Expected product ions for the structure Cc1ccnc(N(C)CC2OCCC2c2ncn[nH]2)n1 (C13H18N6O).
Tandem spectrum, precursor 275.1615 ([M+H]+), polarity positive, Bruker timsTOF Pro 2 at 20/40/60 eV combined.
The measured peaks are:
strong (>30%): 275.1622 [C13H19N6O+] 152.0823 [C7H10N3O+] 124.0875 [C6H10N3+]
medium (5-30%): 110.0718 [C5H8N3+] 122.0718 [C6H8N3+] 148.0876 [C8H10N3+] 136.0873 [C7H10N3+] 108.0562 [C5H6N3+] 82.0406 [C3H4N3+] 83.0512 96.0563 [C4H6N3+]
weak (<5%): 109.0637
CCS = 160.5
